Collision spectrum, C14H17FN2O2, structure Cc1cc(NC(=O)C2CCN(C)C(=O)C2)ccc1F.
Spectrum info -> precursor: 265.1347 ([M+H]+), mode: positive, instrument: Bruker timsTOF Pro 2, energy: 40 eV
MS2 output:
strong (>30%): 140.0712 [C7H10NO2+] 122.0599 [C7H8NO+] 112.0758 [C6H10NO+] 94.0652 [C6H8N+] 84.0810 [C5H10N+]
medium (5-30%): 96.0438 [C5H6NO+]
weak (<5%): 188.0892 [C12H11FN+] 126.0733 [C7H9FN+] 124.0540 98.0589 82.0654 [C5H8N+] 80.0501 70.0643 [C4H8N+]
